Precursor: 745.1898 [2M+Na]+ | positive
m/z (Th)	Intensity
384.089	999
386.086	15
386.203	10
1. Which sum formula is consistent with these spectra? C18H17ClFN3O2
2. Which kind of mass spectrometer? Bruker timsTOF Pro 2
3. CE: 20 eV
4. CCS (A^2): 243.0
